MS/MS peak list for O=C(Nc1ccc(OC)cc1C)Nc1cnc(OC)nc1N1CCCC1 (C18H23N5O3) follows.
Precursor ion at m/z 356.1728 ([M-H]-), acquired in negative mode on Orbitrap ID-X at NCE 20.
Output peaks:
193.1088 <100> C9H13N4O-
178.0854 <20> C8H10N4O-
136.0762 <31> C8H10NO-
121.0527 <31>
44.9976 <73>
